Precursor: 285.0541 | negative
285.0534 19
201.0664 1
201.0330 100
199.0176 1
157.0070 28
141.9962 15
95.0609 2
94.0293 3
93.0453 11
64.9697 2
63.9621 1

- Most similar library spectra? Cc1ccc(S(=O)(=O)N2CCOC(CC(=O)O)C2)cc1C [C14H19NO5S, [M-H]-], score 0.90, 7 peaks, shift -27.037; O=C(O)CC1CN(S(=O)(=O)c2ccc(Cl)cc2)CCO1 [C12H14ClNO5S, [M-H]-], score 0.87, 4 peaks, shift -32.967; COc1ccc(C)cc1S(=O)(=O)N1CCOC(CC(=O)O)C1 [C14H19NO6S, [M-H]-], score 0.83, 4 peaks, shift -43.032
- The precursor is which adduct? [M-H]-
- From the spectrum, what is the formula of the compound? C11H14N2O5S
- Fragment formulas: 201.0330 C7H9N2O3S-, 157.0070 C5H5N2O2S-, 141.9962 C5H4NO2S-, 94.0293 C5H4NO-
- Loss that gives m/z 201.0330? C4H4O2
- Translate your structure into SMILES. O=C(O)CC1CN(S(=O)(=O)c2cccnc2)CCO1
- Instrument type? Orbitrap ID-X
- Collision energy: merged NCE 15/20/60
